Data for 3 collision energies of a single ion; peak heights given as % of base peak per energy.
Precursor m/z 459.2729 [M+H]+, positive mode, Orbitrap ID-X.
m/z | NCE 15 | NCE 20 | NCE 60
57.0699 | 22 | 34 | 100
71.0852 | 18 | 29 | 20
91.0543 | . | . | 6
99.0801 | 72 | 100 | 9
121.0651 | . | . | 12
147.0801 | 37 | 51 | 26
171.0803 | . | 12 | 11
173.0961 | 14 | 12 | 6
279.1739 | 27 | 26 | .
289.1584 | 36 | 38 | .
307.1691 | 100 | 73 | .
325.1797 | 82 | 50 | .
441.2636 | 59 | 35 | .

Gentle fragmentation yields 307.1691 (C21H23O2+) as the main ion, while stronger fragmentation makes 57.0699 (C4H9+) the main ion.
{"fragments": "441.2636 C27H37O5+, 325.1797 C21H25O3+, 307.1691 C21H23O2+, 289.1584 C21H21O+, 279.1739 C20H23O+, 173.0961 C12H13O+, 171.0803 C12H11O+, 147.0801 C10H11O+", "formula": "C27H38O6", "class": "Pregnane steroids", "name": "prednisolone tebutate", "smiles": "CC(C)(C)CC(=O)OCC(=O)C1(O)CCC2C3CCC4=CC(=O)C=CC4(C)C3C(O)CC21C"}
